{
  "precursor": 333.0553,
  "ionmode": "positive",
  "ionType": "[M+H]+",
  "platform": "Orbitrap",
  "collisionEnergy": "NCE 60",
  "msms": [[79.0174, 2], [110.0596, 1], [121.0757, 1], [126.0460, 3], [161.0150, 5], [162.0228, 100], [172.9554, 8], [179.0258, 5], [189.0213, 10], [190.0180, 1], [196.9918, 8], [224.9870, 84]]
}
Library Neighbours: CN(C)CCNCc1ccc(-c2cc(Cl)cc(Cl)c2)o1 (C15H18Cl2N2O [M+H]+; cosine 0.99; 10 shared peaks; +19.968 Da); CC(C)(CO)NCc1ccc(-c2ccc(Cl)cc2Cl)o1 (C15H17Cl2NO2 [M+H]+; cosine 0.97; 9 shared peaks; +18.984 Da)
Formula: C17H14Cl2N2O
Rdbe: 11
Name: 1-[5-(3,5-dichlorophenyl)furan-2-yl]-N-(pyridin-2-ylmethyl)methanamine
Smiles: Clc1cc(Cl)cc(-c2ccc(CNCc3ccccn3)o2)c1
